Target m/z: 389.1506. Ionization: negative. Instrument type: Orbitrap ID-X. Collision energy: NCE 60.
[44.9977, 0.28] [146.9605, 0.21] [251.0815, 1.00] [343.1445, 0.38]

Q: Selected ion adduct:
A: [M+HCOO]-
Q: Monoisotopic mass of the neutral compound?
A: 344.1525
Q: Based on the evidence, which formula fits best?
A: C22H20N2O2
Q: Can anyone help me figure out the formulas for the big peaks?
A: 343.1445 C22H19N2O2-, 251.0815 C15H11N2O2-
Q: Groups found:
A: amide, benzene ring
Q: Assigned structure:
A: Cc1ccc(C(=O)Nc2cccc(NC(=O)c3ccc(C)cc3)c2)cc1
